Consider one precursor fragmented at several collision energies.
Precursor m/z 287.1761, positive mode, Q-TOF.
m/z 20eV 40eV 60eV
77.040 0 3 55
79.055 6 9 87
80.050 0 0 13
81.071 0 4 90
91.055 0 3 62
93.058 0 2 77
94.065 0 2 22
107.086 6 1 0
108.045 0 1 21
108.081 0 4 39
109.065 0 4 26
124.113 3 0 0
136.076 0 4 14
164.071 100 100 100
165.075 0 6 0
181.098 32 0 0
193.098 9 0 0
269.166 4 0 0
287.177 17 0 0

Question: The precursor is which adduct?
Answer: [M+H]+
Question: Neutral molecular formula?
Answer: C17H22N2O2
Question: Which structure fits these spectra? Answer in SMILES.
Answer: CCc1nc(O)c(C(=O)N2CC=CC23CCCC3)cc1C
